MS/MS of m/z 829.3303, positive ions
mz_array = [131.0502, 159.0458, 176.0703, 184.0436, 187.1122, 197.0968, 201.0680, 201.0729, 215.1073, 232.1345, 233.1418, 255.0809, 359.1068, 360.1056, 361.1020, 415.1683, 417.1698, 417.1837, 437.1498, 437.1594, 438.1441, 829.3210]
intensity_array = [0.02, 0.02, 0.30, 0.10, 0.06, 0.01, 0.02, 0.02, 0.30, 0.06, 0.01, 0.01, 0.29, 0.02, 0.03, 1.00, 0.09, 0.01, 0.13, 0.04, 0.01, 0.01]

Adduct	[2M+H]+
Formula	C22H26N2O4S
Fragments	215.1073 C14H15O2+; 184.0436 C8H10NO2S+; 176.0703 C10H10NO2+
Smiles	CC(NC(=O)C1CC12CC(C)(C)Oc1ccccc12)c1cccc(S(N)(=O)=O)c1
Instrument	Bruker timsTOF Pro 2
Collision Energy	stepped 20/40/60 eV
Ccs	278.7
